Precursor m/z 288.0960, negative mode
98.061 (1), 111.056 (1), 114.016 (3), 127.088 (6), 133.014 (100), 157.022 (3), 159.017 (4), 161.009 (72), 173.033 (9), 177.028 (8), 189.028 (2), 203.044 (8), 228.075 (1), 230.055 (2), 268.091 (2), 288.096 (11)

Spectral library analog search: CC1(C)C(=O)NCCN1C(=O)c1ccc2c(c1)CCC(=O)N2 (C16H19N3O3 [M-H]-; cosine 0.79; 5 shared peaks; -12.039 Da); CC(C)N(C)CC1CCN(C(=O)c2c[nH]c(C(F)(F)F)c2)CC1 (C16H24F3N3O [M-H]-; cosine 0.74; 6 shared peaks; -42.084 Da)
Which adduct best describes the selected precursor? [M-H]-
Possible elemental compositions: C10H11N9O2 (-1.0 ppm), C12H14F3N3O2 (-1.9 ppm), C9H15F4N3O3 (-5.8 ppm), C18H12FN3 (+6.1 ppm); 31 CHNOPSFCl formulas within 10 ppm
What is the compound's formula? C12H14F3N3O2
What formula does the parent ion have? C12H13F3N3O2-
Propose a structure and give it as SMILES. CC1(C)C(=O)NCCN1C(=O)c1c[nH]c(C(F)(F)F)c1
Which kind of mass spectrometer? Bruker timsTOF Pro 2
Which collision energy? 40 eV
CCS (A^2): 161.7
